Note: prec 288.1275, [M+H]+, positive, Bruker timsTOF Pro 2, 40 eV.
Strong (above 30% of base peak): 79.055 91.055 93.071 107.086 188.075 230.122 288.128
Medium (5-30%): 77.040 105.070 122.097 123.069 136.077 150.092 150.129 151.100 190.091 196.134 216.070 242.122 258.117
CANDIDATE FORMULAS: C11H15F2N5O2 (+2.9 ppm), C13H21NO4S (+3.8 ppm), C11H23F2NOS2 (+4.6 ppm), C11H18FN5OS (-4.8 ppm), C12H24Cl2FNO (-5.8 ppm); 26 CHNOPSFCl formulas within 10 ppm
FORMULA: C13H21NO4S
FRAGMENTS: 258.117 C12H20NO3S+; 230.122 C11H20NO2S+; 188.075 C8H14NO2S+; 151.100 C9H13NO+; 107.086 C8H11+; 93.071 C7H9+; 91.055 C7H7+; 79.055 C6H7+
SMILES: CC1(C(=O)N2CCCC3(CCS(=O)(=O)C3)C2)COC1
